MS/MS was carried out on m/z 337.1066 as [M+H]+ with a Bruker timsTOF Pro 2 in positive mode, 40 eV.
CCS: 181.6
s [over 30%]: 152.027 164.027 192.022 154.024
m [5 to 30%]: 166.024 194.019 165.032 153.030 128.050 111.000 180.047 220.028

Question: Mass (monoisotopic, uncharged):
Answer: 336.0989
Question: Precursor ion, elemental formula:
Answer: C15H18ClN4O3+
Question: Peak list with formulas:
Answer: 220.028 C10H7ClN3O+; 111.000 C6H4Cl+
Question: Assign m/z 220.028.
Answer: C10H7ClN3O+
Question: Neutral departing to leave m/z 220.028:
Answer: C5H11NO2
Question: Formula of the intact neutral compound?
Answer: C15H17ClN4O3
Question: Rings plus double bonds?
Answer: 9
Question: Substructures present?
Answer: ester, amide, methoxy, benzene ring, aryl chloride
Question: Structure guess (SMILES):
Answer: COC(=O)C(C)(C)NC(=O)c1nnn(-c2cccc(Cl)c2)c1C
